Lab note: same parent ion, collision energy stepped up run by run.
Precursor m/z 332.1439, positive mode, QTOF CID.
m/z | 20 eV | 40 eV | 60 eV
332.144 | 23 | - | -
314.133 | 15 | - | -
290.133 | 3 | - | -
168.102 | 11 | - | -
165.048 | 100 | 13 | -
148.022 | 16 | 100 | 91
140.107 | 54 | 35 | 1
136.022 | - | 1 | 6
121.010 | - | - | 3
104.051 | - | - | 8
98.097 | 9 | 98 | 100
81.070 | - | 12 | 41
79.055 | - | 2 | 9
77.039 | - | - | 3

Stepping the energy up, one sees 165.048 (C8H9N2S+) lose its lead to 98.097 (C6H12N+).
Question: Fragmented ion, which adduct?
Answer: [M+H]+
Question: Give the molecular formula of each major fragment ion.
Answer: 314.133 C17H20N3OS+; 168.102 C9H14NO2+; 165.048 C8H9N2S+; 148.022 C8H6NS+; 140.107 C8H14NO+; 98.097 C6H12N+; 81.070 C6H9+
Question: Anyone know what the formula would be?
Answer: C17H21N3O2S
Question: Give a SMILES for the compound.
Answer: CC(=O)NC(C(=O)NCc1nc2ccccc2s1)C1CCCC1
Question: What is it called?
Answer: N-[(1,3-benzothiazol-2-yl)methyl]-2-cyclopentyl-2-acetamidoacetamide
